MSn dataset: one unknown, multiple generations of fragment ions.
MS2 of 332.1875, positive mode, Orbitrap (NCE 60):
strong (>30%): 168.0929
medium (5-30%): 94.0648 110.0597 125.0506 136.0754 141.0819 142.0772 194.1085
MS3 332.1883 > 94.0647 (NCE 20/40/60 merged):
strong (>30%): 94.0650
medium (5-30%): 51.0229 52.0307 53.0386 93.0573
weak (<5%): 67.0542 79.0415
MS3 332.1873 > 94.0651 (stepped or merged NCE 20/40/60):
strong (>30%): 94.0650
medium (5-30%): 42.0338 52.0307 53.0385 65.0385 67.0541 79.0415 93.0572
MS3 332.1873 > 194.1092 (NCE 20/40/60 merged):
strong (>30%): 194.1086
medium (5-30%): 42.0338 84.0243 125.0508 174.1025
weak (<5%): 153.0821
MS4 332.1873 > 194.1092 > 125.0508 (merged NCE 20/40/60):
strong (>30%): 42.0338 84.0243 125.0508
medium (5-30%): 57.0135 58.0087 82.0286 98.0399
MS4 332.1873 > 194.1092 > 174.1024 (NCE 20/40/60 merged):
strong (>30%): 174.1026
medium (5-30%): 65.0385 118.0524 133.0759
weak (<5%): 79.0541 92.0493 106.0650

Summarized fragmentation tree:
C17H23FN5O+ -(C11H15FN4O)-> C6H8N+
C17H23FN5O+ -(C11H15FN4O)-> C6H8N+
C17H23FN5O+ -(C7H10N2O)-> C10H13FN3+ -(C4H7N)-> C6H6FN2+
C17H23FN5O+ -(C7H10N2O)-> C10H13FN3+ -(FH)-> C10H12N3+
Q: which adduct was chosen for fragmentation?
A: [M+H]+
Q: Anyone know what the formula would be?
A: C17H22FN5O
Q: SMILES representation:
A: Cc1nc(C)c(F)c(N2CCN(Cc3ccn(C)c(=O)c3)CC2)n1
